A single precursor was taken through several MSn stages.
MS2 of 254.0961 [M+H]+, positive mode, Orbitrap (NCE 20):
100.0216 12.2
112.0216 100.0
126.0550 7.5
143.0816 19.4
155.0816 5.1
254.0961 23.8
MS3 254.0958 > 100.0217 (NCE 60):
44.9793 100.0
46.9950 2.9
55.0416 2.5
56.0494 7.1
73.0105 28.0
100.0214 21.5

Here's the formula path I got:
C11H16N3O2S+ -(C7H10N2O2)-> C4H6NS+
{"formula": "C11H15N3O2S", "smiles": "Cc1ncsc1CNC(=O)C1CCNC(=O)C1"}
